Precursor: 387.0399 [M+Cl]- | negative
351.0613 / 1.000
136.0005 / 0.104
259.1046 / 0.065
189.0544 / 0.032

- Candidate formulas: C13H15F3N2O4S (+0.1 ppm), C11H9F5N6O2 (-0.6 ppm), C11H17F5N2OS2 (+0.7 ppm), C13H21ClF4S2 (-1.2 ppm), C16H17O7P (-2.0 ppm); 67 CHNOPSFCl formulas within 5 ppm
- From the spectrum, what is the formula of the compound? C13H15F3N2O4S
- Sum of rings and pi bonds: 6
- SMILES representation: CC(C)CCNS(=O)(=O)c1ccc(-c2cc(C(F)(F)F)on2)o1
- What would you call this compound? N-(3-METHYLBUTYL)-5-[5-(TRIFLUOROMETHYL)-1,2-OXAZOL-3-YL]FURAN-2-SULFONAMIDE
- Which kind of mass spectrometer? Orbitrap ID-X
- CE: NCE 15%
